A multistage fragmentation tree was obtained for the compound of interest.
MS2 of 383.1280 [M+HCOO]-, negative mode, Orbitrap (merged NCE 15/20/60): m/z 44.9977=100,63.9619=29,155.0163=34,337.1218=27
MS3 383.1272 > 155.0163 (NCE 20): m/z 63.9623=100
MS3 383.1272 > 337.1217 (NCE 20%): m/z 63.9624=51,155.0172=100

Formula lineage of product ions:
C17H23N2O6S- -(C10H16N2O4)-> C7H7O2S-
C17H23N2O6S- -(CH2O2)-> C16H21N2O4S-
formula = C16H22N2O4S
smiles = CC(=O)NCC(=O)N1CCC(S(=O)(=O)Cc2ccccc2)CC1
